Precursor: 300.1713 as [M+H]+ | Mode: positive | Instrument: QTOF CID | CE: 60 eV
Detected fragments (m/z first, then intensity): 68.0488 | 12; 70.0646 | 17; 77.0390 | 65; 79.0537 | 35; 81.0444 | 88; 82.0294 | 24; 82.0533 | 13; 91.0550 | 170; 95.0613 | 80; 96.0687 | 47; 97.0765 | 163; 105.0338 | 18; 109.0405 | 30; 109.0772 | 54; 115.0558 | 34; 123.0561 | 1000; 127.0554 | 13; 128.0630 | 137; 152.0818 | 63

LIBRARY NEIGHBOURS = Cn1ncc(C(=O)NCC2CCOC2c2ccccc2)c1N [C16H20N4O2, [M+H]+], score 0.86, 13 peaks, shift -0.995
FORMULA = C17H21N3O2
FRAGMENTS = 152.0818 C7H10N3O+; 128.0630 C10H8+; 123.0561 C6H7N2O+; 97.0765 C5H9N2+; 95.0613 C5H7N2+; 91.0550 C7H7+; 81.0444 C4H5N2+; 77.0390 C6H5+
DIAGNOSTIC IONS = 91.0550 = benzyl/tropylium; 77.0390 = phenyl
SMILES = Cc1cc(C(=O)NCC2CCOC2c2ccccc2)n(C)n1
